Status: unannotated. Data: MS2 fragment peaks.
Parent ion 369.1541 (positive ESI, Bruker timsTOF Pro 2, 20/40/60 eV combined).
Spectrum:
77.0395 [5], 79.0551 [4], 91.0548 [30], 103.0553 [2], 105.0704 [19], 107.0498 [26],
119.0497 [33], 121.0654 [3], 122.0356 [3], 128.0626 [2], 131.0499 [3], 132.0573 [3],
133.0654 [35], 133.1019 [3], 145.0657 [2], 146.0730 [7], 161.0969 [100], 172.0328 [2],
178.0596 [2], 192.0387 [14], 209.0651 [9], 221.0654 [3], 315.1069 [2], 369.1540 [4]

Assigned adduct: [M+H]+. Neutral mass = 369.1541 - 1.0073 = 368.1468 Da.
88 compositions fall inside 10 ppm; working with C17H19F3N4O2 (+2.2 ppm; RDBE 9).
Working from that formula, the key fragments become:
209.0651 C6H8F3N4O+, loss of C11H12O
192.0387 C6H5F3N3O+, loss of C11H15NO
105.0704 C8H9+, loss of C9H11F3N4O2
Q: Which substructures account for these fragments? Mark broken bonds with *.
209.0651 *NC(=O)Nc1ccn(CC(F)(F)F)n1
192.0387 *C(=O)Nc1ccn(CC(F)(F)F)n1
Verdict: 1-[(2-cyclobutoxyphenyl)methyl]-3-[1-(2,2,2-trifluoroethyl)-1H-pyrazol-3-yl]urea, formula C17H19F3N4O2, SMILES O=C(NCc1ccccc1OC1CCC1)Nc1ccn(CC(F)(F)F)n1.
